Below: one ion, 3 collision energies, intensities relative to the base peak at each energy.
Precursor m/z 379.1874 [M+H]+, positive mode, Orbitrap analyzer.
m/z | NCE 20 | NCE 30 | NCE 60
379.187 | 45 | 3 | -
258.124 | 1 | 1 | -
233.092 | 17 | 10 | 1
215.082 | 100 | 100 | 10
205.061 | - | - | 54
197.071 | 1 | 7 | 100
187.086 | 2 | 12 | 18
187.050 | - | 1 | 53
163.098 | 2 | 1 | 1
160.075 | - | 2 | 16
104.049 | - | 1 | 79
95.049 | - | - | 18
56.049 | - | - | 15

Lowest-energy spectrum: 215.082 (C12H11N2O2+) on top. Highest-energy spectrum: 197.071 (C12H9N2O+) on top.
{"formula": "C20H22N6O2", "smiles": "CCOc1cn(-c2ccccc2)nc1C(=O)N1CCN(c2ncccn2)CC1"}
